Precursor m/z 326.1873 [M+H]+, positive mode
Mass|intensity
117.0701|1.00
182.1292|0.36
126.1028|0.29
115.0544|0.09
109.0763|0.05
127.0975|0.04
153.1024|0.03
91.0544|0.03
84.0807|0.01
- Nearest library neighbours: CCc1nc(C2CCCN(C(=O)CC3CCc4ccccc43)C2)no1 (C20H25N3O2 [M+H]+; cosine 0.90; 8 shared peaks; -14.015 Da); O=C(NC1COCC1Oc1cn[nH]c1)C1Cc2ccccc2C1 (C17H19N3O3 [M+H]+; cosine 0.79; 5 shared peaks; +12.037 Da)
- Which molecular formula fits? C19H23N3O2
- Any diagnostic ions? 91.0544 = benzyl/tropylium
- Groups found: amide; benzene ring; piperidine
- What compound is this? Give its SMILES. c1ccc2c(c1)CCC2C(=O)N1CCCC(c2noc(CC)n2)C1
- Instrument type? Bruker timsTOF Pro 2
- Which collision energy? 40 eV
- CCS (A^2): 176.4
